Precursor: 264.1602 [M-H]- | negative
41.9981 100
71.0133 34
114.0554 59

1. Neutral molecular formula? C15H23NO3
2. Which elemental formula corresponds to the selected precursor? C15H22NO3-
3. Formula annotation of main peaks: 114.0554 C5H8NO2-; 71.0133 C3H3O2-; 41.9981 CNO-
4. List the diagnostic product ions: 41.9981 = cyanate
5. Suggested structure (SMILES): CC(C)=CC1C(C(=O)NC2CC(C(=O)O)C2)C1(C)C
6. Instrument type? Orbitrap ID-X
7. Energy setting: NCE 60
